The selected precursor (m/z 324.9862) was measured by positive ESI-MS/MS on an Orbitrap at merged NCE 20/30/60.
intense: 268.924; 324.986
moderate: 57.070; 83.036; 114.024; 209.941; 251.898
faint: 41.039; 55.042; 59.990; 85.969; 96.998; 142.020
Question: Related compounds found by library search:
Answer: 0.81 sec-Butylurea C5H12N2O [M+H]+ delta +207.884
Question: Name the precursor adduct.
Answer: [M+H]+
Question: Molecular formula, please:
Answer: C9H13IN2OS
Question: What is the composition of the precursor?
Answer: C9H14IN2OS+
Question: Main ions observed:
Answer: 268.924 C5H6IN2OS+; 251.898 C5H3INOS+; 57.070 C4H9+
Question: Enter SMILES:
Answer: CCCCSc1nc(=O)c(I)c(C)[nH]1
